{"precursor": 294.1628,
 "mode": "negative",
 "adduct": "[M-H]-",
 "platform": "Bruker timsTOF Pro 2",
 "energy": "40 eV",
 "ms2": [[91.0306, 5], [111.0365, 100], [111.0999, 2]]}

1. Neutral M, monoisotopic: 295.1696
2. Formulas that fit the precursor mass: C15H22FN3O2 (+1.6 ppm), C12H23F2N3O3 (-2.3 ppm), C18H21N3O (+5.5 ppm); 14 CHNOPSFCl formulas within 10 ppm
3. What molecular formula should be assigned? C15H22FN3O2
4. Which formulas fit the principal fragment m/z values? 111.0365 C5H4FN2-; 91.0306 C5H3N2-
5. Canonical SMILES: CC(C)(C)C1OCCC1CNC(=O)Nc1ccncc1F
